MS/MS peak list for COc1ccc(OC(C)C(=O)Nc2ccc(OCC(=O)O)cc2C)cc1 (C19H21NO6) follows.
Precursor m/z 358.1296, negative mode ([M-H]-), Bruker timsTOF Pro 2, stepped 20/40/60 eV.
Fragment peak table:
108.022	106
121.053	33
123.044	22
133.066	575
161.048	52
176.072	119
300.124	1000
358.130	309
